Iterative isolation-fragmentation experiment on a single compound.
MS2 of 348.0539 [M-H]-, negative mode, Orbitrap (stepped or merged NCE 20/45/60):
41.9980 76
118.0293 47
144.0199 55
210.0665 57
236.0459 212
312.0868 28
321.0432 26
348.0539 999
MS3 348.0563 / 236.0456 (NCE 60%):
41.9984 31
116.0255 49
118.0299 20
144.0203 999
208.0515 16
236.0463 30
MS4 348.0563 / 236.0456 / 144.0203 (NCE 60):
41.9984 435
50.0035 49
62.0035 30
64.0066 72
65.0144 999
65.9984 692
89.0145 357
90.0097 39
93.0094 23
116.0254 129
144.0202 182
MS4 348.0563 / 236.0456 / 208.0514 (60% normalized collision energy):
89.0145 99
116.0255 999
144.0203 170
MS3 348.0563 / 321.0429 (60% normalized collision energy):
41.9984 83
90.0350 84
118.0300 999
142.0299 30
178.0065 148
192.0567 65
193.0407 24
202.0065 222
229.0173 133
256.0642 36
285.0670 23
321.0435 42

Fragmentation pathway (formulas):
C19H11ClN3O2-, minus C6H5Cl gives C13H6N3O2-, minus CO gives C12H6N3O-
C19H11ClN3O2-, minus CHN gives C18H10ClN2O2-
{"formula": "C19H12ClN3O2", "smiles": "O=C(Nc1cncc(-c2nc3ccccc3o2)c1)c1cccc(Cl)c1", "name": "N-[5-(1,3-benzoxazol-2-yl)pyridin-3-yl]-3-chlorobenzamide"}
